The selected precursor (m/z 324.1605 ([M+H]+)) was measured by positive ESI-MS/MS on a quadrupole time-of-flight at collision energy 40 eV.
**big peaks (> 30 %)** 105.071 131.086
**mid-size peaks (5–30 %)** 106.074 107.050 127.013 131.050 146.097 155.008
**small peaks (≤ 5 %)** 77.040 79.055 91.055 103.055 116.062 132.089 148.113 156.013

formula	C20H21NO3
smiles	O=C(O)C(CC(=O)N1CCCc2ccccc2C1)c1ccccc1
